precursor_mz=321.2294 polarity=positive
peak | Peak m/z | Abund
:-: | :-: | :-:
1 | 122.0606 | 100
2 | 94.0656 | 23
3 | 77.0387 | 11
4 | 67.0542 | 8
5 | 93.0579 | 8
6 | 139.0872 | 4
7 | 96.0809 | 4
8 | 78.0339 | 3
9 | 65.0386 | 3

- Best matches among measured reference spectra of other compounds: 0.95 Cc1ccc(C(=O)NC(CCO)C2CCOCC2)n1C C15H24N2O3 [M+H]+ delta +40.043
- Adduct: [M+H]+
- Monoisotopic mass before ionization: 320.2212
- Formula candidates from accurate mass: C10H28N10S (+0.7 ppm), C14H29FN4O3 (-0.8 ppm), C17H28N4O2 (+2.8 ppm), C12H26F2N8 (-8.5 ppm), C22H28N2 (-9.8 ppm); 12 CHNOPSFCl formulas within 10 ppm
- Provide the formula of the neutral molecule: C17H28N4O2
- Name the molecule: 1,3-dimethyl-N-{1-[(propylcarbamoyl)methyl]piperidin-4-yl}-1H-pyrrole-2-carboxamide
- Deduced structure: CCCNC(=O)CN1CCC(NC(=O)c2c(C)ccn2C)CC1
- Instrument: Bruker timsTOF Pro 2
- CE: 60 eV
- Collision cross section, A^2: 183.7
